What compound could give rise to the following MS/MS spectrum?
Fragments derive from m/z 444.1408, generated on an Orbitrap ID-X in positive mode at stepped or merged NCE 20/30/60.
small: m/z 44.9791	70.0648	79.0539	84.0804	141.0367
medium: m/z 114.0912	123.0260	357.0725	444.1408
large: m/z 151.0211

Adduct [M+H]+ -> M = 444.1408 - 1.0073 = 443.1335 Da
formula_candidates=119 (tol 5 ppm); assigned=C22H25N3O3S2; error=-0.5 ppm; rdbe=12
Fragment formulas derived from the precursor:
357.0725 C18H17N2O2S2+, loss of morpholine (C4H9NO)
151.0211 C8H7OS+, loss of C14H19N3O2S
123.0260 C7H7S+, loss of C15H19N3O3S
114.0912 C6H12NO+, loss of C16H14N2O2S2
44.9791 CHS+, loss of C21H25N3O3S
The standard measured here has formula C22H25N3O3S2 and structure COc1ccc2sc(N(CCN3CCOCC3)C(=O)c3ccc(SC)cc3)nc2c1.
